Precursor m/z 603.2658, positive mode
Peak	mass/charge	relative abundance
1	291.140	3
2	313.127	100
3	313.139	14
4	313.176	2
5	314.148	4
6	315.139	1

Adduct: [2M+Na]+. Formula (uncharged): C14H18N4O3. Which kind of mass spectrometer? Bruker timsTOF Pro 2. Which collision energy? 20 eV. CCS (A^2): 222.6.
